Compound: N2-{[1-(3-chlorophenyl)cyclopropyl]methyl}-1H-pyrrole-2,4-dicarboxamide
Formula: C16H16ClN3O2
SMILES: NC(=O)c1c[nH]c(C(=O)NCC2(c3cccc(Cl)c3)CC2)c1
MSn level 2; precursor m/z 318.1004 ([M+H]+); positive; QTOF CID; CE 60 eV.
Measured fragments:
120.0084=1.00
94.0288=0.50
128.0624=0.22
102.0467=0.17
130.0774=0.16
137.0151=0.15
115.0539=0.14
125.0154=0.12
129.0705=0.09
66.0344=0.08
138.0198=0.08
140.0266=0.06
137.0335=0.06
127.0546=0.06
101.0374=0.05
165.0471=0.03
Collision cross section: 173.6
